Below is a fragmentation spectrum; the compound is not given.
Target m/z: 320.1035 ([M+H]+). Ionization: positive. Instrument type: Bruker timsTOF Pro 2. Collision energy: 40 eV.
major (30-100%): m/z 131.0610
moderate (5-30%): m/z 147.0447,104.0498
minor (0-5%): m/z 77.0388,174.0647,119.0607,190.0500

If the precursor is [M+H]+, then M = 320.1035 - 1.0073 = 319.0962 Da.
At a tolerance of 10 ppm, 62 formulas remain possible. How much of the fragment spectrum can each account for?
C11H13N9OS -0.5 ppm, 100%
C18H13N3O3 +1.7 ppm, 100%
C15H14FN3O4 -1.9 ppm, 100%
C13H14ClN7O +4.3 ppm, 100%
C12H14N7O2P +4.9 ppm, 100%
Result: C18H13N3O3 (+1.7 ppm, RDBE 14). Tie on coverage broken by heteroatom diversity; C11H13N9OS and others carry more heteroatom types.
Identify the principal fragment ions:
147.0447 C9H7O2+, loss of C9H7N3O
131.0610 C8H7N2+, loss of C10H7NO3
These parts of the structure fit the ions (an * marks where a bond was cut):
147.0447 *c1cc(=O)c2ccccc2o1
131.0610 *Cc1nc2ccccc2[nH]1
The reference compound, O=C(NCc1nc2ccccc2[nH]1)c1cc(=O)c2ccccc2o1, has the formula C18H13N3O3.
